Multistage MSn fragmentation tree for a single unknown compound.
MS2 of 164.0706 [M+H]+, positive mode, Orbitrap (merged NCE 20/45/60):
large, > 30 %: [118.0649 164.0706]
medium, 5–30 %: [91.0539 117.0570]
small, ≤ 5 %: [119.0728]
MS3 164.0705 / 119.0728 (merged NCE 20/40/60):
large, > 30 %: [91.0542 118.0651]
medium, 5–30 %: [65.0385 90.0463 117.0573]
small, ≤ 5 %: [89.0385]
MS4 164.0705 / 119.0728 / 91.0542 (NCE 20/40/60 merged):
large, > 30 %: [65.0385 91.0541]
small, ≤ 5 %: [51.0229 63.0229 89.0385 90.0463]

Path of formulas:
C9H10NO2+, minus CHO2 gives C8H9N+, minus CH2N gives C7H7+
1. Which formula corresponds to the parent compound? C9H9NO2
2. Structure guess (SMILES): O=C(O)C1Cc2ccncc2C1
